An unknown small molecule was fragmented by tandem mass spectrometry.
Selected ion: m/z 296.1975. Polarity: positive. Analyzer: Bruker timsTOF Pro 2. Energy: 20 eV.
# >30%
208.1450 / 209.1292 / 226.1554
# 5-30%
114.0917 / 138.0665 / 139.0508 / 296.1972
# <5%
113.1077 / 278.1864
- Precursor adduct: [M+H]+
- MONOISOTOPIC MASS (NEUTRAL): 295.1896
- Formula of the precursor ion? C15H26N3O3+
- Main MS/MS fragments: 226.1554 C11H20N3O2+; 209.1292 C11H17N2O2+; 208.1450 C11H18N3O+; 139.0508 C6H7N2O2+; 138.0665 C6H8N3O+; 114.0917 C6H12NO+
- Which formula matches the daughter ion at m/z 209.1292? C11H17N2O2+
- So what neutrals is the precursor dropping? C4H8O2 (C4H8O2) to 208.1450
- Determine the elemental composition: C15H25N3O3
- Rings/DBs: 5
- Notes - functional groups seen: amide
- 2D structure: CCC(CC)c1cc(C(=O)NCCNC(=O)C(C)C)on1
